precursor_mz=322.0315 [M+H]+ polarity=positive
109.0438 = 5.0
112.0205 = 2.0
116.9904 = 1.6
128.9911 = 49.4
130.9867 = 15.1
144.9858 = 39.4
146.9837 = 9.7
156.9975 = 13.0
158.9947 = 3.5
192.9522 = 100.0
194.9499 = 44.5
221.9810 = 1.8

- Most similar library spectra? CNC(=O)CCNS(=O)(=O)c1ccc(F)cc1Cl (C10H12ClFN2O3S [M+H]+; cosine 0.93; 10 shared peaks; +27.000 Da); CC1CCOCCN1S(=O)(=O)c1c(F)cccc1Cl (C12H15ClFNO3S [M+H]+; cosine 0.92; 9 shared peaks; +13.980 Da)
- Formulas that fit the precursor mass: C12H13ClFNO4S (+1.4 ppm), C11H12ClNO8 (-2.9 ppm), C11H10F3N3OS2 (+7.7 ppm); 86 CHNOPSFCl formulas within 10 ppm
- Which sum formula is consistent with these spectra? C12H13ClFNO4S
- Top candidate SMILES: O=C(O)CN(CC1CC1)S(=O)(=O)c1ccc(F)cc1Cl
- Which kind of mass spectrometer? Bruker timsTOF Pro 2
- Collision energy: 40 eV
- Collision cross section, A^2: 162.9
